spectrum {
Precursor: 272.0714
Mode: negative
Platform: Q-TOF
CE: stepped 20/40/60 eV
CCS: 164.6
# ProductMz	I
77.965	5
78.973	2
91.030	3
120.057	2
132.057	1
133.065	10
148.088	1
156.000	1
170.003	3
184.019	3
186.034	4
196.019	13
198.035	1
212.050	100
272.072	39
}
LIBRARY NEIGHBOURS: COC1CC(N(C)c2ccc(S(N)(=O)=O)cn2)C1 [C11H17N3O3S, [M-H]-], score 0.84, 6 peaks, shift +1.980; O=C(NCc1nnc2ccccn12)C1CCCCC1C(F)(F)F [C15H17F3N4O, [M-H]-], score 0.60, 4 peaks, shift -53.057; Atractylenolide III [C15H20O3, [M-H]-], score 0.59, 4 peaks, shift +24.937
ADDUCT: [M-H]-
CANDIDATE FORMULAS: C18H11NO2 (-1.1 ppm), C10H15N3O4S (+1.3 ppm), C8H20NO5PS (-4.8 ppm), C9H20ClNO4S (-5.4 ppm), C9H18F2NO2PS (+8.4 ppm); 36 CHNOPSFCl formulas within 10 ppm
FORMULA: C10H15N3O4S
FRAGMENTS: 212.050 C8H10N3O2S-, 196.019 C7H6N3O2S-, 186.034 C6H8N3O2S-, 184.019 C6H6N3O2S-, 170.003 C5H4N3O2S-, 77.965 NO2S-
GROUPS: alcohol, sulfonamide, pyridine
NAME: 6-{[(3R,4S)-4-hydroxyoxolan-3-yl](methyl)amino}pyridine-3-sulfonamide
SMILES: CN(c1ccc(S(N)(=O)=O)cn1)C1COCC1O
